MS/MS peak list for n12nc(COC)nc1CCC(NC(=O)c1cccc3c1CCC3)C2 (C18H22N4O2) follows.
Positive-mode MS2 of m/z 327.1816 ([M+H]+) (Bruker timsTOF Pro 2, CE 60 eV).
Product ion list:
77.039:88[C6H5+] 78.034:55[C5H4N+] 79.055:22 80.050:80[C5H6N+] 91.054:129[C7H7+] 107.060:44[C6H7N2+] 115.055:649[C9H7+] 117.070:416[C9H9+] 131.086:44 134.072:999[C7H8N3+] 143.047:53 145.065:290[C10H9O+] 226.126:47
CCS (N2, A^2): 182.7
